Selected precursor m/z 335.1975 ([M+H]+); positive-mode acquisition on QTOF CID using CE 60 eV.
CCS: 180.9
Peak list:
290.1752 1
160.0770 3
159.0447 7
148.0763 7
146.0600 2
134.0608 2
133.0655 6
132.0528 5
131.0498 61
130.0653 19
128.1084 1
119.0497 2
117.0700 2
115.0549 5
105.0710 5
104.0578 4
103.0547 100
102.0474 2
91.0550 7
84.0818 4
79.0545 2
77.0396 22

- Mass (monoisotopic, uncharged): 334.1893
- Calculated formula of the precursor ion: C18H27N2O4+
- What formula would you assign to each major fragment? 131.0498 C9H7O+, 103.0547 C8H7+, 77.0396 C6H5+
- Can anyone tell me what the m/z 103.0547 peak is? C8H7+
- Which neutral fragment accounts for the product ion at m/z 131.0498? C9H20N2O3
- Any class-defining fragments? 91.0550 = benzyl/tropylium; 77.0396 = phenyl
- Assigned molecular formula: C18H26N2O4
- Ring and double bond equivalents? 7
- Predicted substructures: amide; methoxy; benzene ring; morpholine
- Name: 2-{3-[6-(methoxymethyl)-2,2-dimethylmorpholin-4-yl]-3-oxopropyl}benzamide
- SMILES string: COCC1CN(C(=O)CCc2ccccc2C(N)=O)CC(C)(C)O1
